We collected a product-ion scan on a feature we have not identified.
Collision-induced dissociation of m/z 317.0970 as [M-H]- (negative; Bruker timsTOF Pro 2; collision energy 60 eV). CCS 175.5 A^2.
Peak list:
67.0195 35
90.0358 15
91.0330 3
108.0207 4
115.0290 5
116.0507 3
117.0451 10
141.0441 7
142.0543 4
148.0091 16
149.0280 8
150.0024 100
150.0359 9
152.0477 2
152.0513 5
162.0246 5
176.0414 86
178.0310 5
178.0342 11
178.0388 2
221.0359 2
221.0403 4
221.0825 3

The [M-H]- assignment implies a neutral mass of 317.0970 + 1.0073 = 318.1043 Da.
10 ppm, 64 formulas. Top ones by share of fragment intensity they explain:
C16H18N2O3S +1.5 ppm, 98%
C13H19FN2O4S -2.1 ppm, 94%
C10H19N6O2PS +4.7 ppm, 99%
Tied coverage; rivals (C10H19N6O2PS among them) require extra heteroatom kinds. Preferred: C16H18N2O3S, +1.5 ppm, RDBE 9.
Subformula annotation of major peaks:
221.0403 C10H9N2O2S-, loss of C6H8O
178.0342 C9H8NOS-, loss of C7H9NO2
176.0414 C9H8N2S-, loss of C7H9O3
150.0024 C7H4NOS-, loss of C9H13NO2
67.0195 C4H3O-, loss of C12H14N2O2S
Fragment-to-structure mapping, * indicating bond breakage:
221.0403 *NC(=O)c1c(NC(*)=O)sc2c1CCCC2
67.0195 *c1ccco1
The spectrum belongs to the C16H18N2O3S compound CCNC(=O)c1c(NC(=O)c2ccco2)sc2c1CCCC2.
